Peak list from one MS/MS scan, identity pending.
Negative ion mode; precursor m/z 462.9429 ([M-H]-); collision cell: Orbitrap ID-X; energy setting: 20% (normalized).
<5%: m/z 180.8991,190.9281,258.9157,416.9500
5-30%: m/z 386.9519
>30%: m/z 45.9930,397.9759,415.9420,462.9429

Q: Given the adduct [M-H]-, what is the neutral mass? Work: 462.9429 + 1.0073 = 463.9502 Da.
162 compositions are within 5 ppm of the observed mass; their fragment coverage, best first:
C9H11Cl2F4N4O5PS +0.2 ppm, 100%
C19H7ClF2N2O4S2 -0.4 ppm, 100%
C10H9ClF3N6O4PS2 -0.7 ppm, 100%
C11H9Cl2F3N6O3S2 -1.1 ppm, 100%
C13H4Cl2F6N4O4 -2.6 ppm, 99%
Equally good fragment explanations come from C13H4Cl2F6N4O4 and C19H7ClF2N2O4S2. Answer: C13H4Cl2F6N4O4, with -2.6 ppm error and RDBE 10.
Product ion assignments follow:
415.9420 C13H2Cl2F6N3O2-, loss of HNO2
397.9759 C13H3ClF6N3O3-, loss of ClNO
386.9519 C13H3Cl2F6N2O-, loss of N2O3
45.9930 NO2-, loss of C13H3Cl2F6N3O2
Compound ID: Fluazinam; molecular formula C13H4Cl2F6N4O4; SMILES O=[N+]([O-])c1cc(C(F)(F)F)c(Cl)c([N+](=O)[O-])c1Nc1ncc(C(F)(F)F)cc1Cl
